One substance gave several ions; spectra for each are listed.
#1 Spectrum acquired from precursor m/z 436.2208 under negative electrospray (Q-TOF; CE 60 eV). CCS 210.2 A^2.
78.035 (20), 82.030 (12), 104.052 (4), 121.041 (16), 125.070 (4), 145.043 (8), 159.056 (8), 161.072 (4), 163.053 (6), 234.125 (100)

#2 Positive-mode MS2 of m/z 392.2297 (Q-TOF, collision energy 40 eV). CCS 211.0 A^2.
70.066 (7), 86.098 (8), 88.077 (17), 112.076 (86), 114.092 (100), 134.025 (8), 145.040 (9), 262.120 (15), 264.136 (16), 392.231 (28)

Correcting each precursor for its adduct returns 391.2226 from 436.2208 as [M+HCOO]-; 391.2224 from 392.2297 as [M+H]+.
1. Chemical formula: C19H29N5O4
2. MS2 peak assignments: from the [M+H]+ precursor, 264.136 C13H18N3O3+, 262.120 C13H16N3O3+, 114.092 C6H12NO+, 112.076 C6H10NO+, 88.077 C4H10NO+
3. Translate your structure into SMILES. CN1CCOC(CNC(=O)c2cncc(C(=O)NCC3CN(C)CCO3)c2)C1
